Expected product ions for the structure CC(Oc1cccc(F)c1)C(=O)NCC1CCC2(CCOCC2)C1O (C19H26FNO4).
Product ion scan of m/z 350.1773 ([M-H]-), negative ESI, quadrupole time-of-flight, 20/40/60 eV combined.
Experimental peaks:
Mz 278.156 RelativeIntensity 1000 ion C16H21FNO2- | Mz 110.041 RelativeIntensity 412 |
Mz 111.025 RelativeIntensity 396 ion C6H4FO- | Mz 350.180 RelativeIntensity 66 ion C19H25FNO4- |
Mz 125.097 RelativeIntensity 38 ion C8H13O- | Mz 90.035 RelativeIntensity 24 ion C6H4N- |
Mz 155.107 RelativeIntensity 21 ion C9H15O2-
CCS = 182.1
